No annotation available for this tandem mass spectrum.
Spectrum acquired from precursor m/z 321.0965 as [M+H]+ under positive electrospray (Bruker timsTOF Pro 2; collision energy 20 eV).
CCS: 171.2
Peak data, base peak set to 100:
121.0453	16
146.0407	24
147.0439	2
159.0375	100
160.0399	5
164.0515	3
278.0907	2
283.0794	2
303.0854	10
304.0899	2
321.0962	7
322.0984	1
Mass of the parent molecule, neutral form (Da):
320.0885
Which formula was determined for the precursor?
C15H12F3N4O+
Base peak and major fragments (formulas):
303.0854 C15H10F3N4+; 121.0453 C8H6F+
What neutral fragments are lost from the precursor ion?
H2O (water) to 303.0854
Elemental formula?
C15H11F3N4O
Rings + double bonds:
11
Which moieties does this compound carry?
benzene ring, pyrazole, aryl fluoride
Predicted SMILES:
Cn1nc(-c2nc(C3Cc4ccc(F)cc43)no2)cc1C(F)F
